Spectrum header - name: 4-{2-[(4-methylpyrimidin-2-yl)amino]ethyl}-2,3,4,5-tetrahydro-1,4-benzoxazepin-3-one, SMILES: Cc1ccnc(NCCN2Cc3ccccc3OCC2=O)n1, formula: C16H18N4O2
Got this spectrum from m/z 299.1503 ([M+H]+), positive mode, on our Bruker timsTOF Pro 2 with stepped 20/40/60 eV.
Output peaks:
299.1514 ... 51 [C16H19N4O2+], 281.1407 ... 54 [C16H17N4O+], 190.0874 ... 100 [C11H12NO2+], 160.0765 ... 6 [C10H10NO+], 147.0449 ... 5 [C9H7O2+], 136.0879 ... 8 [C7H10N3+], 119.0504 ... 20 [C8H7O+], 91.0552 ... 13 [C7H7+]
